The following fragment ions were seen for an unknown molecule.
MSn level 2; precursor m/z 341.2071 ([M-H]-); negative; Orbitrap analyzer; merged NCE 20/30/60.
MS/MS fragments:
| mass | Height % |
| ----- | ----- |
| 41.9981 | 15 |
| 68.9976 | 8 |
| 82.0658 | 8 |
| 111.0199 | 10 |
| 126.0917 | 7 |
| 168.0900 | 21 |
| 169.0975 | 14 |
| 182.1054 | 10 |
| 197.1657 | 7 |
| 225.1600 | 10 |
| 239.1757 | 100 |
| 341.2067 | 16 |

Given [M-H]-, one obtains M = 341.2071 + 1.0073 = 342.2144 Da.
Elemental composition C17H30N2O5 (-3.2 ppm, RDBE 4), picked from 14 formulas within 5 ppm.
Consistent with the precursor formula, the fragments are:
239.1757 C13H23N2O2-, loss of C4H6O3
225.1600 C12H21N2O2-, loss of C5H8O3
169.0975 C8H13N2O2-, loss of C9H16O3
168.0900 C8H12N2O2-, loss of C9H17O3
41.9981 CNO-, loss of C16H29NO4; cyanate
Which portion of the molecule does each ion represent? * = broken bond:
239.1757 *C(*)C(=O)NC(CC(C)C)C(=O)NCCC(C)C
225.1600 *C(=O)NC(CC(C)C)C(=O)NCCC(C)C
Thus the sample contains Aloxistatin (C17H30N2O5), drawn as CCOC(=O)C1OC1C(=O)NC(CC(C)C)C(=O)NCCC(C)C.
Which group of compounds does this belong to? Oxirane carboxylic acids and derivatives
